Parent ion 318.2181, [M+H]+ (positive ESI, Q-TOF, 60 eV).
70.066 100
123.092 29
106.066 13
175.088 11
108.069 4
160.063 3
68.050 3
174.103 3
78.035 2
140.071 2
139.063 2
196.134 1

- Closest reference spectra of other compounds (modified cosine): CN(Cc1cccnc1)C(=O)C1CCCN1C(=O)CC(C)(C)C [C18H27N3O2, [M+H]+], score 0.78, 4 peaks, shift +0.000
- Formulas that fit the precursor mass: C18H27N3O2 (+1.6 ppm), C8H25F2N9O2 (+2.8 ppm), C13H28ClN7 (+4.3 ppm), C15H31N3O2S (-9.1 ppm); 12 CHNOPSFCl formulas within 10 ppm
- Deduce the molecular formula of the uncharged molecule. C18H27N3O2
- Structural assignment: CCc1cccnc1NC(=O)C1CCCN1C(=O)CC(C)(C)C
- Give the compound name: 1-(3,3-dimethylbutanoyl)-N-(3-ethylpyridin-2-yl)pyrrolidine-2-carboxamide
